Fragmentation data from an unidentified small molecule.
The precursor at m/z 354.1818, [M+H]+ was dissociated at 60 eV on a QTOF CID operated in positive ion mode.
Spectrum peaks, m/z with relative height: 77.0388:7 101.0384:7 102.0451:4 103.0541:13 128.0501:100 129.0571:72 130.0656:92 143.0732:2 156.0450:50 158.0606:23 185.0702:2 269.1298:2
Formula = C20H23N3O3
Smiles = NC(=O)C1CCOC1C1CCN(C(=O)c2ccc3ncccc3c2)CC1
